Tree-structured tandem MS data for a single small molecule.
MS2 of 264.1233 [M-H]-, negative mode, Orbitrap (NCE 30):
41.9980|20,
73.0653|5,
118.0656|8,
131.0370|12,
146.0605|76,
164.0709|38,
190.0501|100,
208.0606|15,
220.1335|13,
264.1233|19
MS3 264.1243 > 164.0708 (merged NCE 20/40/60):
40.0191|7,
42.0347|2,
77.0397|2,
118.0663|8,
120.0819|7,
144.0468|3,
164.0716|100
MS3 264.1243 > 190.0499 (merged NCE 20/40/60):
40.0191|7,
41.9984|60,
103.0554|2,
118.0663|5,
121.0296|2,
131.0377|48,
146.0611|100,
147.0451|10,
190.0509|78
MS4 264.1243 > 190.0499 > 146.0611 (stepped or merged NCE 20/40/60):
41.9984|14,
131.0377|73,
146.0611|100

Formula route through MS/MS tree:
C14H18NO4- -(C5H8O2)-> C9H10NO2-
C14H18NO4- -(C4H10O)-> C10H8NO3- -(CO2)-> C9H8NO-
formula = C14H19NO4
smiles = CC(NC(=O)OC(C)(C)C)c1cccc(C(=O)O)c1
name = (S)-3-(1-TERT-BUTOXYCARBONYLAMINO-ETHYL)-BENZOIC ACID
